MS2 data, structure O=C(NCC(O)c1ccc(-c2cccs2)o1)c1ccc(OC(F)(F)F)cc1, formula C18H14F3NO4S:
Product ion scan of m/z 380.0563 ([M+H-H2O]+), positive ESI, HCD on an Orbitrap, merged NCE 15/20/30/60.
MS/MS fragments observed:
110.989 11
113.039 4
123.034 9
174.037 6
175.021 2
179.030 3
189.015 100
380.057 5
